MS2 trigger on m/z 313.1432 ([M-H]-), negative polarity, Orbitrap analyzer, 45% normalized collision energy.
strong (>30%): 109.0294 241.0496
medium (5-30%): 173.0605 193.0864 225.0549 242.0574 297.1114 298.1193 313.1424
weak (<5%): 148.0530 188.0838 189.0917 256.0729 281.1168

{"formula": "C19H22O4", "name": "(+)-(7'S,8S,8'S)-3',4,4'-trihydroxy-5-methoxy-2,7'-cyclolignan", "smiles": "COc1cc2c(cc1O)C(c1ccc(O)c(O)c1)C(C)C(C)C2", "reported_from": "Machilus robusta"}
